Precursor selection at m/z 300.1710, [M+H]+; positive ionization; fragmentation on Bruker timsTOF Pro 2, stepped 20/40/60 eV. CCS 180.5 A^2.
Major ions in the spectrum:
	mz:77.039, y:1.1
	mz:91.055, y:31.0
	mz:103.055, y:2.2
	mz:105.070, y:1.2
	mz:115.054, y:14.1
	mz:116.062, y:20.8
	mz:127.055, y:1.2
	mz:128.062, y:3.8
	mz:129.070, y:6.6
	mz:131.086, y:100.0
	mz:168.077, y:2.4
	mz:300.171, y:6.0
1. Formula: C17H21N3O2
2. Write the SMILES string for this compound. O=C1NCC2CN(Cc3cccc(C4CC4)c3)CCN2C1=O
